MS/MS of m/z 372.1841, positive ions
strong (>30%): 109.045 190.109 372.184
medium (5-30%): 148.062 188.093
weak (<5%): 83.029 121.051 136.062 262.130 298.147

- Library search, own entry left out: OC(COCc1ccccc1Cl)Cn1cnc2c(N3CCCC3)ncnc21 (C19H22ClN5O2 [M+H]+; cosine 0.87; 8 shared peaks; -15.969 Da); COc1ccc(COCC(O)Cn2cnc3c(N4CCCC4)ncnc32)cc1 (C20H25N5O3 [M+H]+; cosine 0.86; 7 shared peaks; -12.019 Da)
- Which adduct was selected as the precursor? [M+H]+
- Candidate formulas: C13H28Cl2FN7 (+0.3 ppm), C18H29NO5S (+0.5 ppm), C11H24ClF2N9O (+2.1 ppm), C19H22FN5O2 (+2.9 ppm); 56 CHNOPSFCl formulas within 10 ppm
- Formula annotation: C19H22FN5O2
- Top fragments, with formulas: 262.130 C12H16N5O2+; 190.109 C9H12N5+; 188.093 C9H10N5+; 109.045 C7H6F+
- Determine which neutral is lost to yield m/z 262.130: C7H7F
- Anyone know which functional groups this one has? alcohol, benzene ring, pyrrolidine, imidazole, pyrimidine, aryl fluoride
- Structural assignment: OC(COCc1ccccc1F)Cn1cnc2c(N3CCCC3)ncnc21
- MS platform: Bruker timsTOF Pro 2
- Energy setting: stepped 20/40/60 eV
- Collision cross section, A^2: 178.5
